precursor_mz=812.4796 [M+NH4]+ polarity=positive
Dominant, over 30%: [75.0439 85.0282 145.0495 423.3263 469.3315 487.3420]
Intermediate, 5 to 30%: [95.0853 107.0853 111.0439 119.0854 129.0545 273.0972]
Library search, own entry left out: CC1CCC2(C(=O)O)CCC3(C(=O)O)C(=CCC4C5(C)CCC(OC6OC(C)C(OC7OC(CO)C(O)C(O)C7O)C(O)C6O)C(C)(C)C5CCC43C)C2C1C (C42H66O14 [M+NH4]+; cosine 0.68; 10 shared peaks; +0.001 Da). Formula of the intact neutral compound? C42H66O14. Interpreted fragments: 487.3420 C30H47O5+, 469.3315 C30H45O4+, 423.3263 C29H43O2+. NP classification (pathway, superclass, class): Terpenoids; Triterpenoids; Ursane and Taraxastane triterpenoids. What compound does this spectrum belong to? Quinovic acid glycoside 2. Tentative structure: O1C(CO)C(O)C(O)C(O)C1OC1C(O)C(C)OC(OC2CCC3(C)C(CCC4(C)C3CC=C3C5C(C)C(C)CCC5(C(=O)O)CCC34C(=O)O)C2(C)C)C1O. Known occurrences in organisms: Uncaria tomentosa. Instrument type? Orbitrap ID-X. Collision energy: stepped or merged NCE 15/20/60.
